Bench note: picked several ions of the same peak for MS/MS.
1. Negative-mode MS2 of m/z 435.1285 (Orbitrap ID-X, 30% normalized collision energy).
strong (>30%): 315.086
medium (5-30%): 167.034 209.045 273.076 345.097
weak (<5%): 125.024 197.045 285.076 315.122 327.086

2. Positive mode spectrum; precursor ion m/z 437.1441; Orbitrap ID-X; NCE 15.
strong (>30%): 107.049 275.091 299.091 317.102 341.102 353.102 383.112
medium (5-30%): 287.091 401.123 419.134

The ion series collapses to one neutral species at 436.1358 from 435.1285 as [M-H]-; 436.1368 from 437.1441 as [M+H]+.
Q: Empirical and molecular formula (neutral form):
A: C21H24O10
Q: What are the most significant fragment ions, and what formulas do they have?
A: from the [M-H]- precursor, 345.097 C18H17O7-; 315.086 C17H15O6-; 273.076 C15H13O5-; 209.045 C10H9O5-; 167.034 C8H7O4-
Q: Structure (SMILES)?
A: O=C(CCc1ccc(O)cc1)c1c(O)cc(O)c(C2OC(CO)C(O)C(O)C2O)c1O
Q: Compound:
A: Nothofagin
Q: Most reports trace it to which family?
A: Fabaceae
